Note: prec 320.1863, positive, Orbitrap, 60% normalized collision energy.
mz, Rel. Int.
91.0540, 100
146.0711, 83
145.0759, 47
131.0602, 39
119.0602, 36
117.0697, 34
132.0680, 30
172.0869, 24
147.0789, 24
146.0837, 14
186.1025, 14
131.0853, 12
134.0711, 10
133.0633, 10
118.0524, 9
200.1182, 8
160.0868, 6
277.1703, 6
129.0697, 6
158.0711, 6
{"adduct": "[M+H]+", "formula": "C19H21N5", "smiles": "c1ccc(CC2CCN(c3nnnn3-c3ccccc3)CC2)cc1", "name": "4-benzyl-1-(1-phenyltetrazol-5-yl)piperidine"}
